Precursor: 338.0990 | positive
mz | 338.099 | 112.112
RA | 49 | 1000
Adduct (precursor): [M+H]+. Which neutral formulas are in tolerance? C15H19N3O2S2 (-0.4 ppm), C15H11N7O3 (-1.8 ppm), C10H14F3N7OS (-4.6 ppm); 43 CHNOPSFCl formulas within 5 ppm. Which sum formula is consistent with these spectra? C15H19N3O2S2. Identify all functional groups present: ketone, tertiary amine, thioether, piperidine, thiophene. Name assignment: 2-({5-[(4-methyl-1-piperidinyl)methyl]-1,3,4-oxadiazol-2-yl}sulfanyl)-1-(2-thienyl)ethanone. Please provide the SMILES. C(c1nnc(SCC(=O)c2cccs2)o1)N1CCC(C)CC1. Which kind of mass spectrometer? Orbitrap ID-X. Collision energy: NCE 20.
